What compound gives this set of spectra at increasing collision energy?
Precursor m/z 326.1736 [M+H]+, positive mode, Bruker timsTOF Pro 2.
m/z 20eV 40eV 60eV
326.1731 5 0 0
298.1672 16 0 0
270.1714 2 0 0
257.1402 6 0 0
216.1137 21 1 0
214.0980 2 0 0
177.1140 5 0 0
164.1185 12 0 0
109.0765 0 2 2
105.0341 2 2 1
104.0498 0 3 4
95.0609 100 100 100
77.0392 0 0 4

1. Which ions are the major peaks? 164.1185 C9H14N3+; 95.0609 C5H7N2+
2. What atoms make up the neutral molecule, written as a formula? C16H19N7O
3. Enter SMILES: CC(C(=O)N(C)Cc1nccn1C)n1nnc(-c2ccccc2)n1
4. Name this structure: N-methyl-N-[(1-methyl-1H-imidazol-2-yl)methyl]-2-(5-phenyl-2H-1,2,3,4-tetrazol-2-yl)propanamide
